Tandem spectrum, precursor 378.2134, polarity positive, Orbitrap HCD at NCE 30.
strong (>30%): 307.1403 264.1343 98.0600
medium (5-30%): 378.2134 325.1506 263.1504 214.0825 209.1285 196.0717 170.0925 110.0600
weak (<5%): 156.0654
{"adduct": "[M+H]+", "neutral_mass": "377.2063", "candidate_formulas": "C16H29F2N5OS (+0.1 ppm), C18H27N5O4 (-0.5 ppm), C12H28N9O3P (+2.3 ppm), C17H30F2N3O2P (+4.6 ppm), C16H32N3O5P (-4.9 ppm); 21 CHNOPSFCl formulas within 5 ppm", "formula": "C18H27N5O4", "fragments": "307.1403 C14H19N4O4+, 264.1343 C13H18N3O3+, 263.1504 C13H19N4O2+, 196.0717 C8H10N3O3+, 98.0600 C5H8NO+", "groups": "amide, urea, piperidine, pyrrolidine", "smiles": "C1CC(C(=O)N2CCC(c3n[nH]c(=O)o3)CC2)CCN1C(=O)N1CCCC1"}
